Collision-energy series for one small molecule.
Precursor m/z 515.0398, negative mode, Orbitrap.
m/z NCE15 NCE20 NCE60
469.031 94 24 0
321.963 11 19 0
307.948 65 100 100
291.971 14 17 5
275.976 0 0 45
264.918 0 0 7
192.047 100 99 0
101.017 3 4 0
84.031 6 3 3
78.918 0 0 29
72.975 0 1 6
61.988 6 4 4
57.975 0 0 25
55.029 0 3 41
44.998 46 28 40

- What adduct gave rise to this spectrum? [M+HCOO]-
- Formula: C21H19BrN4O2S
- Structure, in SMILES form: CC(NC(=O)CSc1nnc(-c2cc3cc(Br)ccc3o2)n1C)c1ccccc1
